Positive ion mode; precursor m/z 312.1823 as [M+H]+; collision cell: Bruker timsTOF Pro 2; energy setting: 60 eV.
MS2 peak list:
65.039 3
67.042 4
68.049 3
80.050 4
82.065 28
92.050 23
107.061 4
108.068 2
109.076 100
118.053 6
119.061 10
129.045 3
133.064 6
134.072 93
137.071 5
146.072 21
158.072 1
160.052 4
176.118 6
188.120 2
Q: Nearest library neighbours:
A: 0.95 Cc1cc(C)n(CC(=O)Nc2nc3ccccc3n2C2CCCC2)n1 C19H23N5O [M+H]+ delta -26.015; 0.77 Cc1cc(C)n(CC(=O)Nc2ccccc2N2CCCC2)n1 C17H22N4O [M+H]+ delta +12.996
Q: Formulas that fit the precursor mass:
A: C17H21N5O (+1.3 ppm), C13H26FNO6 (+2.0 ppm), C12H21F4N5 (+5.5 ppm), C16H25NO5 (+5.6 ppm), C13H27ClFN3O2 (-8.2 ppm); 21 CHNOPSFCl formulas within 10 ppm
Q: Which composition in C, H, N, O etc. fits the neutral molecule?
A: C17H21N5O
Q: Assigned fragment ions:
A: 176.118 C10H14N3+, 146.072 C8H8N3+, 137.071 C7H9N2O+, 134.072 C7H8N3+, 119.061 C7H7N2+, 118.053 C7H6N2+, 109.076 C6H9N2+, 92.050 C6H6N+
Q: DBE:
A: 10
Q: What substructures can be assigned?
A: amide; benzene ring; imidazole; pyrazole
Q: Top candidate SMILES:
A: CCCn1c(NC(=O)Cn2nc(C)cc2C)nc2ccccc21
